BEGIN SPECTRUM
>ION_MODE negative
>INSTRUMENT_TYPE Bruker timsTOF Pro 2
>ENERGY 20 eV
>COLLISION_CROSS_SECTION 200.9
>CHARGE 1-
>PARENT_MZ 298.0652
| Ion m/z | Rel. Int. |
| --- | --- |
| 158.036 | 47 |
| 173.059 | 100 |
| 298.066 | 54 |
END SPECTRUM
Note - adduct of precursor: [M-H]-. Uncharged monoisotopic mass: 299.0728. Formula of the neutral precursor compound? C15H13N3O2S. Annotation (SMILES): Cc1cscc1-c1nc(-c2ccc(NC(C)=O)cc2)no1.
